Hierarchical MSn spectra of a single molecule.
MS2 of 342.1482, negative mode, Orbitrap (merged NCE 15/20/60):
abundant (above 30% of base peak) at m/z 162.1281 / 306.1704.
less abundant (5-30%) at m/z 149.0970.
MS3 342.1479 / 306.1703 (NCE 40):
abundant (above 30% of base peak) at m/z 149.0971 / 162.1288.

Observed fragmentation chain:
C17H25ClNO4-, minus ClH gives C17H24NO4-
Q: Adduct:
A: [M+Cl]-
Q: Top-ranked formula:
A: C17H25NO4
Q: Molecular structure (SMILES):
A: CC(Oc1cccc(C(C)(C)C)c1)C(=O)N(C)CCC(=O)O
